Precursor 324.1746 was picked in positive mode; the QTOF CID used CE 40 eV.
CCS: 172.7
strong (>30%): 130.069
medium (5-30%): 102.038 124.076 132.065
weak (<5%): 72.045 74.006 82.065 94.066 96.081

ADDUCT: [M+H]+
CANDIDATE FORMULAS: C24H21N (-0.2 ppm), C16H25N3O2S (+1.8 ppm), C8H21F4N7O2 (-6.1 ppm); 27 CHNOPSFCl formulas within 10 ppm
FORMULA: C16H25N3O2S
SMILES: CC(C(=O)N1CCOCC1c1cccn1C)N1CCSCC1
